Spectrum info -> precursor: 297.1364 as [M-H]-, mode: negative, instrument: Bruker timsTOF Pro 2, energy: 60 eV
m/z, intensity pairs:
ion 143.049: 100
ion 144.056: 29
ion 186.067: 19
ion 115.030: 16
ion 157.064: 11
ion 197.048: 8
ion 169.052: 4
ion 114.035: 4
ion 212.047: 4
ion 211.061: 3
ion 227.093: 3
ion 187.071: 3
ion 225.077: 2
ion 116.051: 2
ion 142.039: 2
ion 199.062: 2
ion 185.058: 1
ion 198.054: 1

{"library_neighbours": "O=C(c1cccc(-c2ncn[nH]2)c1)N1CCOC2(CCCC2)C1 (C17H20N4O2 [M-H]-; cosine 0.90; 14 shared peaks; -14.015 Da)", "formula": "C16H18N4O2", "fragments": "197.048 C10H5N4O-; 186.067 C10H8N3O-; 143.049 C10H7O-", "smiles": "O=C(c1cccc(-c2ncn[nH]2)c1)N1CCOC2(CCC2)C1", "name": "8-[3-(1H-1,2,4-triazol-5-yl)benzoyl]-5-oxa-8-azaspiro[3.5]nonane"}
